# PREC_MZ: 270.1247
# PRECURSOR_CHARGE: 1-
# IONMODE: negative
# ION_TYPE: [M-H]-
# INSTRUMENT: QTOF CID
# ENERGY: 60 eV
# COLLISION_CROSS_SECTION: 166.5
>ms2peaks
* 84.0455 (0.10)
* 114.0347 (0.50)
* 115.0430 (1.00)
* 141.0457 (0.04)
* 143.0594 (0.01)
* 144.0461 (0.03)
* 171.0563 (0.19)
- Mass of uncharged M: 271.1321
- Write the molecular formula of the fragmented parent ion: C15H16N3O2-
- Exercise: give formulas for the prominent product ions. 171.0563 C10H7N2O-; 141.0457 C9H5N2-; 115.0430 C8H5N-; 114.0347 C8H4N-; 84.0455 C4H6NO-
- Peak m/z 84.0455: C4H6NO-
- Which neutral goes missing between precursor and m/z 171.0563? C5H9NO
- State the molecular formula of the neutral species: C15H17N3O2
- Rings/DBs: 9
- Structural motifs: amide, benzene ring, indole, pyrrolidine
- SMILES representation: CC1CN(C(=O)c2ccc3cc[nH]c3c2)CC1C(N)=O
